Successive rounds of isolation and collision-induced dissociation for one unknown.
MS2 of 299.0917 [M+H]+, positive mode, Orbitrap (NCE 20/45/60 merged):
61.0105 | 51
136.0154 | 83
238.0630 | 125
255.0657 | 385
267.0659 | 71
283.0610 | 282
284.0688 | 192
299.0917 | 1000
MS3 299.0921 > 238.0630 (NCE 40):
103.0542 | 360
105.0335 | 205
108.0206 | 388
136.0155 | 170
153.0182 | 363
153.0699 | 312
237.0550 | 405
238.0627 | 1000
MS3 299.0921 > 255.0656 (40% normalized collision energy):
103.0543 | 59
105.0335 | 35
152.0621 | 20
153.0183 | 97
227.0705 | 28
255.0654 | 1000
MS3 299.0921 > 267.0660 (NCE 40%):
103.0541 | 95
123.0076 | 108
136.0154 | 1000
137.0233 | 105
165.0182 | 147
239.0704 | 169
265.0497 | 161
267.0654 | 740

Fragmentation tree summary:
C17H15O5+ -(C2H5O2)-> C15H10O3+
C17H15O5+ -(C2H4O)-> C15H11O4+
C17H15O5+ -(CH4O)-> C16H11O4+
1. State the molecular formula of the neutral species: C17H14O5
2. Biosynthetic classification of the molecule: Shikimates and Phenylpropanoids; Flavonoids
3. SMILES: COc1cc(O)c2c(=O)cc(-c3ccccc3)oc2c1OC
4. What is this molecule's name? Moslosooflavone
5. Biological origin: Andrographis paniculata, Uvaria rufa, Mosla soochowensis, Mosla soochouensis and 4 more
